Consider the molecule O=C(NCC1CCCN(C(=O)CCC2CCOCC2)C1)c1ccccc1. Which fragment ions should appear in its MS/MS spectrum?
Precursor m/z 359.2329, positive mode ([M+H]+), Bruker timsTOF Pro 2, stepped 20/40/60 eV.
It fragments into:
77.0393 (28, C6H5+), 79.0547 (2, C6H7+), 84.0816 (2, C5H10N+), 91.0547 (4, C7H7+), 93.0710 (3, C7H9+), 95.0860 (7, C7H11+), 96.0817 (5, C6H10N+), 98.0971 (16, C6H12N+), 105.0340 (83, C7H5O+), 118.0656 (7, C8H8N+), 201.1389 (9, C13H17N2+), 219.1497 (100, C13H19N2O+), 238.1805 (12, C14H24NO2+), 359.2335 (92, C21H31N2O3+)
Ion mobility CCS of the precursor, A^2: 195.3
